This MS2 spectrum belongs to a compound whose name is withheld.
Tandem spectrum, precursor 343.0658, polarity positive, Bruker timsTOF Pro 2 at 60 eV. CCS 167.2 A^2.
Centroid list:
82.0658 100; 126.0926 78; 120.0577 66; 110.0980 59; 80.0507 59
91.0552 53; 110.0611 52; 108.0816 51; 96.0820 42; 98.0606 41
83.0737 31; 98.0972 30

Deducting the [M+H]+ adduct from the precursor gives 343.0658 - 1.0073 = 342.0585 Da.
Elemental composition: C14H19BrN2O3, +1.8 ppm, RDBE 6.
Explained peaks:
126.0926 C7H12NO+, loss of C7H8BrNO2
120.0577 C8H8O+, loss of C6H12BrN2O2
110.0980 C7H12N+, loss of C7H8BrNO3
110.0611 C6H8NO+, loss of C8H12BrNO2
91.0552 C7H7+, loss of C7H13BrN2O3
82.0658 C5H8N+, loss of C9H12BrNO3
80.0507 C5H6N+, loss of C9H14BrNO3
Which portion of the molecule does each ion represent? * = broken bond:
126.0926 *CCN1CCCC(*)(O)C1
120.0577 *CCOc1ccccc1*
110.0611 *CN1CCCC(*)(O)C1
Verdict: c1cccc(Br)c1OCCN1CCCC(O)(C(N)=O)C1 (formula C14H19BrN2O3).
